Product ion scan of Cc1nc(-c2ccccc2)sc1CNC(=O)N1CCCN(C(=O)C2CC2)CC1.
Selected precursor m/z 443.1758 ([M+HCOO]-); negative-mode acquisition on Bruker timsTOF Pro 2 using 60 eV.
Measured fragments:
        Mass       height          ion
======================================
      84.046          100      C4H6NO-
      70.996           66
     126.002           51
     174.037           30     C10H8NS-
      70.066           23       C4H8N-
     167.119           11    C9H15N2O-
     257.065            8
      68.051            8       C4H6N-
     167.114            7
     139.090            7
      83.052            6       C5H7O-
Ion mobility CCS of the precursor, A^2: 208.6
